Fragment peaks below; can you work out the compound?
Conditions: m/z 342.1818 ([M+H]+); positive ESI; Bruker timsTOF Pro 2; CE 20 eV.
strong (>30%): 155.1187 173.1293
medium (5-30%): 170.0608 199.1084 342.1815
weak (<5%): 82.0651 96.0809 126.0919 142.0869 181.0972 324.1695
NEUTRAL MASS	341.1739
PRECURSOR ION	C19H24N3O3+
FRAGMENTS	199.1084 C9H15N2O3+; 173.1293 C8H17N2O2+; 170.0608 C11H8NO+; 155.1187 C8H15N2O+; 96.0809 C6H10N+
FORMULA	C19H23N3O3
RDBE	10
GROUPS	amide; alcohol; benzene ring; piperidine
SMILES	CNC(=O)CC1(O)CCCN(C(=O)c2ccc(-c3ccccc3)[nH]2)C1
